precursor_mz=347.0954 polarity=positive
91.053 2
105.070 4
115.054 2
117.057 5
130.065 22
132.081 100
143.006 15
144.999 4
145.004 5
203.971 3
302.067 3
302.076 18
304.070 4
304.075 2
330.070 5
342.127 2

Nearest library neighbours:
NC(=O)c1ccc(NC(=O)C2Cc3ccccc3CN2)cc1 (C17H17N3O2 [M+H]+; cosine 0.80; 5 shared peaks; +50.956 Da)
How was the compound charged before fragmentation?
[M+H]+
Which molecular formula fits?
C18H16ClFN2O2
Label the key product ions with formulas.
302.076 C17H14ClFNO+, 132.081 C9H10N+, 130.065 C9H8N+
Present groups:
amide, benzene ring, aryl fluoride, aryl chloride
Tentative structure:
NC(=O)C1Cc2ccccc2CN1C(=O)Cc1c(F)cccc1Cl
Instrument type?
Bruker timsTOF Pro 2
CE:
stepped 20/40/60 eV
CCS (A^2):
250.7
